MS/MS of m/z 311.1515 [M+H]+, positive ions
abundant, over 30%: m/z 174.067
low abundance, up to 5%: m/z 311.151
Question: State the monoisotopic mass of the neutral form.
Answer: 310.1430
Question: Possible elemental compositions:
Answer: C15H23N2O3P (-1.3 ppm), C17H18N4O2 (+4.0 ppm), C13H24ClFN2O3 (-5.6 ppm); 31 CHNOPSFCl formulas within 10 ppm
Question: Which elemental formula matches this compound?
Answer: C17H18N4O2
Question: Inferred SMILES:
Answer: CCOc1ccc(NC(=O)c2cnn(C)c2-n2cccc2)cc1
Question: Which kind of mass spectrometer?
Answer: Bruker timsTOF Pro 2
Question: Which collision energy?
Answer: 20 eV
